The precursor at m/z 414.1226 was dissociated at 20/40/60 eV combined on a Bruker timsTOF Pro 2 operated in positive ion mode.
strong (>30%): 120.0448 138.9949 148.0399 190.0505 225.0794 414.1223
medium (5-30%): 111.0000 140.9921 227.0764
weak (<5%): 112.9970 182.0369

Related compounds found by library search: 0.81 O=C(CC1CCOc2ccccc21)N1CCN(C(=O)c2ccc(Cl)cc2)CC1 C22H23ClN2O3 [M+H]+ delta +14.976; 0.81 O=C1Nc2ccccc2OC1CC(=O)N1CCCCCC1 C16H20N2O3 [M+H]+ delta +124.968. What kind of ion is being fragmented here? [M+H]+. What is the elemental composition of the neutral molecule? C21H20ClN3O4. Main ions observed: 225.0794 C11H14ClN2O+, 190.0505 C10H8NO3+, 148.0399 C8H6NO2+, 138.9949 C7H4ClO+, 120.0448 C7H6NO+. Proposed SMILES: O=C1Nc2ccccc2OC1CC(=O)N1CCN(C(=O)c2cccc(Cl)c2)CC1.
